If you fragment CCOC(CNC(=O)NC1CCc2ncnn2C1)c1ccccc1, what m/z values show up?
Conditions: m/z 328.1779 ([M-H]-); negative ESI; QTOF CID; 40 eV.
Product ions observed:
81.0332 / 6 <C5H5O->
82.0408 / 4 <C3H4N3->
96.0566 / 6 <C4H6N3->
116.0503 / 8 <C8H6N->
118.0662 / 100 <C8H8N->
137.0826 / 49 <C6H9N4->
